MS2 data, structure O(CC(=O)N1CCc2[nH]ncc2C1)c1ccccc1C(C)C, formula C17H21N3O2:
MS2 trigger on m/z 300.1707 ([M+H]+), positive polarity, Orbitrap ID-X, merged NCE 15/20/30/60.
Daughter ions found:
300.1707 999 C17H22N3O2+
258.1236 392 C14H16N3O2+
122.0709 314 C6H8N3+
95.0601 204 C5H7N2+
107.0601 152 C6H7N2+
80.0492 144 C5H6N+
124.0866 112 C6H10N3+
106.0522 100 C6H6N2+
96.0679 91 C5H8N2+
94.0523 74 C5H6N2+
121.0645 66 C8H9O+
107.0488 64 C7H7O+
